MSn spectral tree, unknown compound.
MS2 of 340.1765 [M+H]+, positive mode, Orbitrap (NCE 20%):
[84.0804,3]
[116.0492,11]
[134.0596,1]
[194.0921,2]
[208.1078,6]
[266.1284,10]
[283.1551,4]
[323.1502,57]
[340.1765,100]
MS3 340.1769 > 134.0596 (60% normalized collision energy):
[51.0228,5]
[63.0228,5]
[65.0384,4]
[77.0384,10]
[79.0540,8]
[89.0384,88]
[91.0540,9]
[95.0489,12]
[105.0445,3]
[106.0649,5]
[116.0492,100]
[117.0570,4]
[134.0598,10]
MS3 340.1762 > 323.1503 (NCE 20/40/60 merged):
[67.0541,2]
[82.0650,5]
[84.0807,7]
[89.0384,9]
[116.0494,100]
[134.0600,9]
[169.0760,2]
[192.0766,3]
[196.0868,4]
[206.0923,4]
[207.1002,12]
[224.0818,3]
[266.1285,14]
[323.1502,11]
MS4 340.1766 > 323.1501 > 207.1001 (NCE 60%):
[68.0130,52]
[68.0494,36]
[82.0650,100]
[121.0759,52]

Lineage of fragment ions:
C18H22N5O2+ -(H3N)-> C18H19N4O2+ -(C8H6N)-> C10H13N3O2+
{"formula": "C18H21N5O2", "class": "Benzenoids > Benzene and substituted derivatives > Benzonitriles", "name": "Alogliptin", "smiles": "Cn1c(=O)cc(N2CCCC(N)C2)n(Cc2ccccc2C#N)c1=O"}
